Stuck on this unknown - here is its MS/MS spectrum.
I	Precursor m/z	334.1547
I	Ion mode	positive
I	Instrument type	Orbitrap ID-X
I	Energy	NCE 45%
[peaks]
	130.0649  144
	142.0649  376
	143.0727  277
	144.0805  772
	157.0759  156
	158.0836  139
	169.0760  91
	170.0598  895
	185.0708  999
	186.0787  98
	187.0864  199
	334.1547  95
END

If [M+H]+ is correct, the neutral compound is 334.1547 - 1.0073 = 333.1474 Da.
22 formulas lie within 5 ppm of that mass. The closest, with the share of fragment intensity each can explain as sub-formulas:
C20H19N3O2 -0.9 ppm, 100%
C13H16FN9O +3.7 ppm, 100%
C17H20FN3O3 -4.3 ppm, 100%
C8H22F2N7O3P -4.7 ppm, 88%
Coverage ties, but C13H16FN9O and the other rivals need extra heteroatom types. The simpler C20H19N3O2 is right (-0.9 ppm; RDBE 13).
Fragments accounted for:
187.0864 C11H11N2O+, loss of C9H9NO
185.0708 C11H9N2O+, loss of C9H11NO
170.0598 C11H8NO+, loss of C9H12N2O
158.0836 C10H10N2+, loss of C10H10NO2
157.0759 C10H9N2+, loss of C10H11NO2
144.0805 C10H10N+, loss of C10H10N2O2
143.0727 C10H9N+, loss of C10H11N2O2
142.0649 C10H8N+, loss of C10H12N2O2
130.0649 C9H8N+, loss of C11H12N2O2
Substructure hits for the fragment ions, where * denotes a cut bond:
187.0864 *NC(=O)c1cc2ccccc2nc1C
185.0708 *NC(=O)c1cc2ccccc2nc1C
170.0598 *C(=O)c1cc2ccccc2nc1C
144.0805 *c1cc2ccccc2nc1C
Answer: N'-(2-ethoxybenzylidene)-2-methyl-3-quinolinecarbohydrazide; C20H19N3O2; CCOc1ccccc1C=NNC(=O)c1cc2ccccc2nc1C
